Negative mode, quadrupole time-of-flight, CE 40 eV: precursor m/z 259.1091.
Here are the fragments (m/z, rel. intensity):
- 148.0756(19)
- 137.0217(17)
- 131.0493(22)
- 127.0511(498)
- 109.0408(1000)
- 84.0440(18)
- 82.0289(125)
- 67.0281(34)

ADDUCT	[M-H]-
FORMULA	C14H16N2O3
NAME	N-[(3S)-2,6-dioxopiperidin-3-yl]-3-phenylpropanamide
SMILES	O=C1CCC(NC(=O)CCc2ccccc2)C(=O)N1
